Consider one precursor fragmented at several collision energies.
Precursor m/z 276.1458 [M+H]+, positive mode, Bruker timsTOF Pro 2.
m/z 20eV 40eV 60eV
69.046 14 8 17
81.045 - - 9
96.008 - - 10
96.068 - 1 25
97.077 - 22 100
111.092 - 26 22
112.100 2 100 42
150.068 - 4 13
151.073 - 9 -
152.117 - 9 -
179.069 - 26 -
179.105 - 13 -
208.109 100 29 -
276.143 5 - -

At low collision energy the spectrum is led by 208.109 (C10H14N3O2+); at high energy, 97.077 (C5H9N2+) takes over.
formula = C13H17N5O2
smiles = CCN1CCN(C(=O)c2ccon2)CC1c1ncc[nH]1
